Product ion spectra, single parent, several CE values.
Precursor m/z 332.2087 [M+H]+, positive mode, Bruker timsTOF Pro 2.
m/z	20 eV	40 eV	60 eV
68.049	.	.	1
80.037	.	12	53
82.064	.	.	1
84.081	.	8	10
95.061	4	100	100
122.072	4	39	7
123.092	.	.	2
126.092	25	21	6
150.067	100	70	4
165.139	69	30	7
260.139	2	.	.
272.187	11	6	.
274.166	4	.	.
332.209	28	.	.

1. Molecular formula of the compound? C17H25N5O2
2. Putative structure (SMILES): c1nc(N(C)C)cnc1C(=O)N1CCCC1CN(C(C)=O)C1CC1
3. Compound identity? N-cyclopropyl-N-({1-[5-(dimethylamino)pyrazine-2-carbonyl]pyrrolidin-2-yl}methyl)acetamide
